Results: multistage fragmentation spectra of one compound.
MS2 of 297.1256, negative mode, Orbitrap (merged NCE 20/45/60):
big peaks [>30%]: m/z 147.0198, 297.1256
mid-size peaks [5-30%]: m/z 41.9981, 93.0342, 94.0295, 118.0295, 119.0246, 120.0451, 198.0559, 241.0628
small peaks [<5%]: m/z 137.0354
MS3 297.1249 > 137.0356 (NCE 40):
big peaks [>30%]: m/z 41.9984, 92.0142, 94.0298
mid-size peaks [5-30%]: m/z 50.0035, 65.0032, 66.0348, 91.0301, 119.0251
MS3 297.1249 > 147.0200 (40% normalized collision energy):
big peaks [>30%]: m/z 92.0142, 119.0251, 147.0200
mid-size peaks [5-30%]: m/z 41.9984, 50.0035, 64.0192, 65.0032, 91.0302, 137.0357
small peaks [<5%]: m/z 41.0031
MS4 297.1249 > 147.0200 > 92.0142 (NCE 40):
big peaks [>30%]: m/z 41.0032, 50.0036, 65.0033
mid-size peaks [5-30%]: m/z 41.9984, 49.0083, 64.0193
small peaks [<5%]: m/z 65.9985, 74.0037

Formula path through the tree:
C17H17N2O3- -(C11H12O)-> C6H5N2O2-
C17H17N2O3- -(C10H14O)-> C7H3N2O2- -(C2HNO)-> C5H2NO-
ADDUCT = [M-H]-
FORMULA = C17H18N2O3
SMILES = CC1(C)CC(NC(=O)c2cc[nH]c(=O)c2)c2ccccc2O1
